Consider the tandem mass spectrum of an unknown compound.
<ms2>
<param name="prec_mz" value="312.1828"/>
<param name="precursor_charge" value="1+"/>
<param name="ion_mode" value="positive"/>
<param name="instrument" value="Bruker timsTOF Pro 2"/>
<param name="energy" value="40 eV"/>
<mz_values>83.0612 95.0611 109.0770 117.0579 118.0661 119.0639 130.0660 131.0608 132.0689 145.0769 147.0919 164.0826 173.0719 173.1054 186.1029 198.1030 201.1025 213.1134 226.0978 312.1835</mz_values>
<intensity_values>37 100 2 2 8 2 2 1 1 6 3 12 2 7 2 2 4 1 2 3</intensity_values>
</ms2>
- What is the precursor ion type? [M+H]+
- Formula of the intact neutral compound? C17H21N5O
- Proposed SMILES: c1ccc(C2C(NCc3cncn3C)CC(=O)N2C2CC2)cn1
